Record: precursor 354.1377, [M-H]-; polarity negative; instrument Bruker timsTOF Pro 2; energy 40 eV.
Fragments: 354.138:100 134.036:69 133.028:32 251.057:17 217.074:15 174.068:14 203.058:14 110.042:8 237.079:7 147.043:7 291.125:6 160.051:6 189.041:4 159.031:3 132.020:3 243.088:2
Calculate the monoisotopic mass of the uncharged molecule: 355.1445. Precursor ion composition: C18H17FN5O2-. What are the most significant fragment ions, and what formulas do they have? 217.074 C10H9N4O2-, 203.058 C9H7N4O2-, 189.041 C8H5N4O2-, 159.031 C7H3N4O-, 134.036 C6H4N3O-, 110.042 C6H5FN-. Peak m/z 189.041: C8H5N4O2-. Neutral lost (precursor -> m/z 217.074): C8H8FN. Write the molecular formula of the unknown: C18H18FN5O2. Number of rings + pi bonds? 12. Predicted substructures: amide, aniline nitrogen, benzene ring, pyridine, piperazine, imidazole, aryl fluoride. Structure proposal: CC1CN(C(=O)c2ccc3[nH]c(=O)[nH]c3n2)CCN1c1ccccc1F.
